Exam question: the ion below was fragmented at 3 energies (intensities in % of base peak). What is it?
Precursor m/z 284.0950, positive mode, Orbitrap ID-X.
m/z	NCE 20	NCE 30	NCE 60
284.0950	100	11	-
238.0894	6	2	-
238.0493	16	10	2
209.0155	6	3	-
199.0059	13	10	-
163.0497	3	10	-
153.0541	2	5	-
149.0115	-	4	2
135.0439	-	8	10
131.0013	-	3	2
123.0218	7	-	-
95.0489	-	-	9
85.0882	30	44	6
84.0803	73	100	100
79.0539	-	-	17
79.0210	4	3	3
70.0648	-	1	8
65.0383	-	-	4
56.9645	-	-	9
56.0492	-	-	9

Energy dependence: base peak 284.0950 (C13H18NO4S+) at low CE -> 84.0803 (C5H10N+) at high CE.
1. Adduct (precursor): [M+H]+
2. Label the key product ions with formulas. 199.0059 C8H7O4S+, 85.0882 C5H11N+, 84.0803 C5H10N+, 79.0539 C6H7+
3. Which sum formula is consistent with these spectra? C13H17NO4S
4. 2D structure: Cc1ccc(S(=O)(=O)N2CCCCC2)cc1C(=O)O
